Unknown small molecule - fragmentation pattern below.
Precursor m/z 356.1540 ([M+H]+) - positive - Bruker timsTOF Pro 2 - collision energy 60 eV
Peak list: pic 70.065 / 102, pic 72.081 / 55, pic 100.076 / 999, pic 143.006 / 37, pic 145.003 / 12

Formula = C17H23ClFN3O2
Smiles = O=C(CN1CCOCC1)N1CCN(Cc2ccc(F)cc2Cl)CC1
